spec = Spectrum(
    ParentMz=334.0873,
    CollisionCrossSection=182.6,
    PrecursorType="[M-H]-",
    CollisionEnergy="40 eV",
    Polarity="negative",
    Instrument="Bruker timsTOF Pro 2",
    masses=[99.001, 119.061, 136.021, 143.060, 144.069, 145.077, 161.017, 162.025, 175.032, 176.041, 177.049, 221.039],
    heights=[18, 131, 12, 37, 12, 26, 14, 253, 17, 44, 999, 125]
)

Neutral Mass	335.0940
Formula	C15H17N3O4S
Smiles	Cc1cc(C(=O)N2CCOCC2C(=O)O)c(C)n1-c1nccs1
